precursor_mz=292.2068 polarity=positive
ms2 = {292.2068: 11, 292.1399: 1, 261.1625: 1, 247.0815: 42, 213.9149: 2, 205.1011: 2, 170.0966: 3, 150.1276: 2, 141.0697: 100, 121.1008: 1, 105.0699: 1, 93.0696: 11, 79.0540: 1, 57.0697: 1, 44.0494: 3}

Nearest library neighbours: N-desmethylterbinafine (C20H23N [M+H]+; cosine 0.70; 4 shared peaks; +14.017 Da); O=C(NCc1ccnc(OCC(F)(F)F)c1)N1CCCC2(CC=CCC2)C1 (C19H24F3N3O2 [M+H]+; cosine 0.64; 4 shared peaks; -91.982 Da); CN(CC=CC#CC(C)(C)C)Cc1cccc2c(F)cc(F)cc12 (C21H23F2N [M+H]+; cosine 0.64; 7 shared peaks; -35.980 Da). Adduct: [M+H]+. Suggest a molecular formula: C21H25N. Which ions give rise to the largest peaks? 141.0697 C11H9+; 93.0696 C7H9+; 44.0494 C2H6N+. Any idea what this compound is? terbinafine. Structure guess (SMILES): CN(CC=CC#CC(C)(C)C)Cc1cccc2ccccc12. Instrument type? Orbitrap ID-X. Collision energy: 20% (normalized).
